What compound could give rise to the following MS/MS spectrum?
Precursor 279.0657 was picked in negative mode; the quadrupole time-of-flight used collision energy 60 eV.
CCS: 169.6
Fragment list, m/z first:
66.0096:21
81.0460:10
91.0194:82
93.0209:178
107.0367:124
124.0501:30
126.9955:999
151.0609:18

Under [M-H]-, neutral M equals 279.0657 + 1.0073 = 280.0730 Da.
Mass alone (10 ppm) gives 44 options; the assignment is C12H13ClN4O2, error +1.0 ppm, RDBE 8.
Top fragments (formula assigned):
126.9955 C6H4ClO-, loss of C6H8N4O
107.0367 C4H3N4-, loss of C8H9ClO2
93.0209 C3HN4-, loss of C9H11ClO2
91.0194 C6H3O-, loss of C6H9ClN4O
This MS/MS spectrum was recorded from CC(CNC(=O)c1c[nH]nn1)Oc1ccc(Cl)cc1, which has the formula C12H13ClN4O2.
